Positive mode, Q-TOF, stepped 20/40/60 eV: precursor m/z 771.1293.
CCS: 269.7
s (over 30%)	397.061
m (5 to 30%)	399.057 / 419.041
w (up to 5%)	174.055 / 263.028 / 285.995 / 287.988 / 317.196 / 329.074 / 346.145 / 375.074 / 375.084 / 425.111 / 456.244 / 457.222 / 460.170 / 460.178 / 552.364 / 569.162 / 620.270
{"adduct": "[2M+Na]+", "formula": "C15H19ClN2O5S", "precursor_ion": "C30H38Cl2N4NaO10S2+", "rdbe": "7", "smiles": "C=CCCC(NC(=O)C(C)NS(=O)(=O)c1ccc(Cl)cc1)C(=O)O", "name": "2-[2-(4-chlorobenzenesulfonamido)propanamido]hex-5-enoic acid"}
